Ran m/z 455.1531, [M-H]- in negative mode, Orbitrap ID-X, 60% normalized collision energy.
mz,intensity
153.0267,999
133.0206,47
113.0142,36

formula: C23H22F2N4O4
class: Benzenoids > Benzene and substituted derivatives > Anilides
smiles: c1(C(=O)Nc2ccc(C3CCC(CC(=O)O)CC3)cc2)nnc(Nc2ccc(F)c(F)c2)o1
